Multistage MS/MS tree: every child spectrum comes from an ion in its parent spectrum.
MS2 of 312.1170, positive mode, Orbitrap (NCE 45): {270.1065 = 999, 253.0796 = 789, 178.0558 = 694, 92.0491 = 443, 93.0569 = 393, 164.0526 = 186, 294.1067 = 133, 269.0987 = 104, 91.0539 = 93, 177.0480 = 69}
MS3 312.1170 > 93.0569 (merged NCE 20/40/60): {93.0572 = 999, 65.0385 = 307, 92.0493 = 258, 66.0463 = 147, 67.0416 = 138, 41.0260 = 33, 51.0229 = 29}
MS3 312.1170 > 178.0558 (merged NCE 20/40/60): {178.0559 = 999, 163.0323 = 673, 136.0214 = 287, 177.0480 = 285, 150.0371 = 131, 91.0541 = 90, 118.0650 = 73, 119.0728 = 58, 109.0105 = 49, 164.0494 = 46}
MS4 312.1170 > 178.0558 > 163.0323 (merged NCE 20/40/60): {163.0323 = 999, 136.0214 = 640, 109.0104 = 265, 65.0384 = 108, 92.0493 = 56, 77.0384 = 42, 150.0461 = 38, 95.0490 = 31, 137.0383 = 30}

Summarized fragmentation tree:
C17H18N3OS+ -(C11H11N2OS)-> C6H7N+
C17H18N3OS+ -(C8H8NO)-> C9H10N2S+ -(CH3)-> C8H7N2S+
ADDUCT: [M+H]+
FORMULA: C17H17N3OS
SMILES: CC(=O)N(Cc1cccnc1)c1nc2cc(C)c(C)cc2s1
